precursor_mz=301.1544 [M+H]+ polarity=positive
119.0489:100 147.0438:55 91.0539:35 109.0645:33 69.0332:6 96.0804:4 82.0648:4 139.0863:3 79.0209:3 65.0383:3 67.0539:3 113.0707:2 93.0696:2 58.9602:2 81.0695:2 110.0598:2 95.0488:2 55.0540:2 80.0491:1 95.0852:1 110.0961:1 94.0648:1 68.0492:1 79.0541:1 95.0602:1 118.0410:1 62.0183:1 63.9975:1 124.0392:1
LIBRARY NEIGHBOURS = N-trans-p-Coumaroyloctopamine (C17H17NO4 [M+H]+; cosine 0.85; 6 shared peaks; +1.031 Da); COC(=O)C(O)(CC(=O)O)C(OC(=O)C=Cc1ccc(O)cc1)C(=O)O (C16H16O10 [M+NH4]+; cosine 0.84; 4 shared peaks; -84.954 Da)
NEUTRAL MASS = 300.1474
FORMULA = C17H20N2O3
FRAGMENTS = 147.0438 C9H7O2+, 119.0489 C8H7O+, 109.0645 C7H9O+, 91.0539 C7H7+, 69.0332 C4H5O+
DIAGNOSTIC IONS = 91.0539 = benzyl/tropylium
SMILES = O=C1CC2(CCN(C(=O)c3ccc4c(c3)COC4)CC2)CN1
INSTRUMENT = Orbitrap ID-X
COLLISION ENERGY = NCE 60
